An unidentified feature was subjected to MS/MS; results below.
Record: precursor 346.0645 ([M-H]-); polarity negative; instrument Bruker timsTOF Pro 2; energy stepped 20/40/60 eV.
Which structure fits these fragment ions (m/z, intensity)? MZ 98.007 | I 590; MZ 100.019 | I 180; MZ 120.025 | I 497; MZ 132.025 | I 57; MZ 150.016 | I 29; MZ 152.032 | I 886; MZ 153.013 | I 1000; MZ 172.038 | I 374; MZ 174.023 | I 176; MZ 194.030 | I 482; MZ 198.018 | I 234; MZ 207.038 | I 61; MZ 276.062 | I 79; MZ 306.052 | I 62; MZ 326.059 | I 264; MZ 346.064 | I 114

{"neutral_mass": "347.0715", "precursor_ion": "C14H12F4N3OS-", "fragments": "153.013 C6H5N2OS-; 152.032 C8H4F2N-; 98.007 C4H4NS-", "formula": "C14H13F4N3OS", "rdbe": "8", "groups": "urea, benzene ring, thiazole, trifluoromethyl, aryl fluoride", "smiles": "Cc1csc(CNC(=O)NC(c2ccc(F)cc2)C(F)(F)F)n1", "name": "3-[(4-methyl-1,3-thiazol-2-yl)methyl]-1-[(1S)-2,2,2-trifluoro-1-(4-fluorophenyl)ethyl]urea"}
